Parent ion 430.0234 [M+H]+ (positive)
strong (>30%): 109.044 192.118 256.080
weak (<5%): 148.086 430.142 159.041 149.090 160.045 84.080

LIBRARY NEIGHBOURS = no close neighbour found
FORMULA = C16H17BrFN3O3S
FRAGMENTS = 256.080 C12H15FNO2S+, 109.044 C7H6F+
GROUPS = sulfonamide, benzene ring, piperidine, pyrimidine, aryl fluoride, aryl bromide
SMILES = O=S(=O)(Cc1ccc(F)cc1)N1CCCC(Oc2ncc(Br)cn2)C1
INSTRUMENT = Orbitrap ID-X
COLLISION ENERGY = merged NCE 15/20/60
